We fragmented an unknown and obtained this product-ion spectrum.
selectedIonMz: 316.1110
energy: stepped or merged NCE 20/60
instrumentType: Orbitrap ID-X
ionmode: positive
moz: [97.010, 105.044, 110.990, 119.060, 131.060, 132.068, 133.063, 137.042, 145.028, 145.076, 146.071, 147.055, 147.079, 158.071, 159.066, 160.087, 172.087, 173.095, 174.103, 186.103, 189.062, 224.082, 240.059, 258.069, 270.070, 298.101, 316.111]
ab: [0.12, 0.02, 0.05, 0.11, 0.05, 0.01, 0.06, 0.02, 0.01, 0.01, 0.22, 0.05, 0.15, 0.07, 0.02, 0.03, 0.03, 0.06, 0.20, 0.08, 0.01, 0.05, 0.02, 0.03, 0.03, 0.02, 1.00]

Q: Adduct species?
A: [M+H]+
Q: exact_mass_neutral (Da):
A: 315.1041
Q: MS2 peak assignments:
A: 174.103 C10H12N3+; 147.079 C8H9N3+; 146.071 C8H8N3+
Q: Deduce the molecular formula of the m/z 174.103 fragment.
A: C10H12N3+
Q: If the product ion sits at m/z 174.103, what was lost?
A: C6H6O2S
Q: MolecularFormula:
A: C16H17N3O2S
Q: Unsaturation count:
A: 10
Q: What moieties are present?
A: ketone, alcohol, aniline nitrogen, benzene ring, thiophene, imidazole
Q: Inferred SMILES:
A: O=C(Cn1c(NCCCO)nc2ccccc21)c1cccs1
Q: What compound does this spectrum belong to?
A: 2-{2-[(3-hydroxypropyl)amino]-1H-benzimidazol-1-yl}-1-(2-thienyl)ethanone
